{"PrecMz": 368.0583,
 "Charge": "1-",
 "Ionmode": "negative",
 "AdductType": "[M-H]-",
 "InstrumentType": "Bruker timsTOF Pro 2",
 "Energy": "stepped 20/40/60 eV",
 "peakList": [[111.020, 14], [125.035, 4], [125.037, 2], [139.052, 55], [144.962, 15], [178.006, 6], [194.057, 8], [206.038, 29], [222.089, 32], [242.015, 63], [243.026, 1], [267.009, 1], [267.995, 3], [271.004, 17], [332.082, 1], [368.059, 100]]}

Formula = C16H17Cl2N3O3
Smiles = O=C1CC(NC(=O)C2CCCN2C(=O)c2cc(Cl)cc(Cl)c2)CN1
